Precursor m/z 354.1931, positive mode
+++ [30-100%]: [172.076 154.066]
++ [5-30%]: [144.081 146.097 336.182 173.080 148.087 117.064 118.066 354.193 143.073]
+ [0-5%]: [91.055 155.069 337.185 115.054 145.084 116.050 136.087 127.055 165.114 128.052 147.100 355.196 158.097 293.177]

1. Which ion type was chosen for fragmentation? [M+H]+
2. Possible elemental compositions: C19H23N5O2 (+1.8 ppm), C15H31NO6S (-3.9 ppm), C11H28ClN9S (-5.3 ppm), C18H27NO6 (+5.6 ppm); 35 CHNOPSFCl formulas within 10 ppm
3. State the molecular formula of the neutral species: C19H23N5O2
4. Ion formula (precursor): C19H24N5O2+
5. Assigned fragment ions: 172.076 C11H10NO+, 154.066 C11H8N+, 144.081 C10H10N+
6. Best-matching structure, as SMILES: CCn1c(C(=O)NCC2CC(c3nnc[nH]3)CC2O)cc2ccccc21
7. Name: 1-ethyl-N-{[(1S,2S,4R)-2-hydroxy-4-(4H-1,2,4-triazol-3-yl)cyclopentyl]methyl}-1H-indole-2-carboxamide
8. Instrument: Bruker timsTOF Pro 2
9. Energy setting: 20/40/60 eV combined
10. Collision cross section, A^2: 189.8
